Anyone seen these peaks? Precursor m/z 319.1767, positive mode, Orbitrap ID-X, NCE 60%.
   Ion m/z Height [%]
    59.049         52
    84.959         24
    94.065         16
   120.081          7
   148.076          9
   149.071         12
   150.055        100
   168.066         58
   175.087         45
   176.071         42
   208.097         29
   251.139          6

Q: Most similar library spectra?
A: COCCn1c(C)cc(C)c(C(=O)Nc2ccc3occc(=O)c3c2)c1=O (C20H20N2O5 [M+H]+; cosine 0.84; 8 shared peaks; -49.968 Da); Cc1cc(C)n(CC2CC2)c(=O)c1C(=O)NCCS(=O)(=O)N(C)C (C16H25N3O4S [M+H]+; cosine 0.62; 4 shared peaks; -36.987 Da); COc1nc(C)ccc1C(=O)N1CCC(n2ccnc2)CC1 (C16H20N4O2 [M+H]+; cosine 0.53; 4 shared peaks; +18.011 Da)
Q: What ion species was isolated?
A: [M+H]+
Q: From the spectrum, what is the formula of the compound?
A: C16H22N4O3
Q: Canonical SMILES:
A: COCCn1c(C)cc(C)c(C(=O)NCCn2cccn2)c1=O
